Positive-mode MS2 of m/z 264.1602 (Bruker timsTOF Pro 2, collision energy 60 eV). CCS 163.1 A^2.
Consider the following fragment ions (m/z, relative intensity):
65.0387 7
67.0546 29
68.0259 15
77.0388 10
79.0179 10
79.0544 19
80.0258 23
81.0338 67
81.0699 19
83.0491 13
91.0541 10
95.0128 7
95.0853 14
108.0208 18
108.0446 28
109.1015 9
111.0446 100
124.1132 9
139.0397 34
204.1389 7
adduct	[M+H]+
formula	C15H21NO3
fragments	139.0397 C7H7O3+; 111.0446 C6H7O2+; 108.0446 C6H6NO+; 81.0699 C6H9+; 81.0338 C5H5O+; 80.0258 C5H4O+; 79.0544 C6H7+; 67.0546 C5H7+
rdbe	6
smiles	COCc1ccc(C(=O)N2CC3CCCCC3C2)o1
